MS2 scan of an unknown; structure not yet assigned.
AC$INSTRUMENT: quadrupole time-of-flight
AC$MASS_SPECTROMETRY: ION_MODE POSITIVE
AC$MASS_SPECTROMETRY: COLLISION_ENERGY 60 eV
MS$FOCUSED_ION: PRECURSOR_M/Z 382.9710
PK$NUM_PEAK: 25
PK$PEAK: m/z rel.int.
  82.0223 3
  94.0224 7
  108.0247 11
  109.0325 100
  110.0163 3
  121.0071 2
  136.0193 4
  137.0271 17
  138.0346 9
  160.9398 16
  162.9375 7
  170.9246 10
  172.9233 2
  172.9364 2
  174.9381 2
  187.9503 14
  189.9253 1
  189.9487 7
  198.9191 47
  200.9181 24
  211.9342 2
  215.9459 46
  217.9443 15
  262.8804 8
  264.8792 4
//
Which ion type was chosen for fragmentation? [M+H]+. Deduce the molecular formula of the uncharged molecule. C11H12BrFN2O5S. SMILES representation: COC(=O)CCNS(=O)(=O)c1cc(C(N)=O)c(F)cc1Br.
